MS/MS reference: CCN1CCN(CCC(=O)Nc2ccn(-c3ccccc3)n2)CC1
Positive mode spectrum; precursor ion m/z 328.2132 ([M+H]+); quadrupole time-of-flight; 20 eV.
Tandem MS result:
127.1238  999 [C7H15N2+] | 328.2140  433 [C18H26N5O+] | 214.0983  241 [C12H12N3O+] | 115.1236  41 [C6H15N2+] | 84.0815  28 [C5H10N+]
